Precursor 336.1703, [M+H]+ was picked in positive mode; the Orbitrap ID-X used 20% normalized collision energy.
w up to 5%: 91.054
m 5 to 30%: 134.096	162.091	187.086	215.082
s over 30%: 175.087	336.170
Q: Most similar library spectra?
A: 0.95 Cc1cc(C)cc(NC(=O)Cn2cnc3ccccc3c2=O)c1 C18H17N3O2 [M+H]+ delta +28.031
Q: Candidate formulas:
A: C20H21N3O2 (-1.1 ppm), C14H26ClF4NO (-2.6 ppm), C13H21N9S (-3.1 ppm), C13H26FN5S2 (+4.9 ppm); 19 CHNOPSFCl formulas within 5 ppm
Q: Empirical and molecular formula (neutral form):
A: C20H21N3O2
Q: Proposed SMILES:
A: CCc1nc(OCC(=O)N(CC)c2ccccc2)c2ccccc2n1
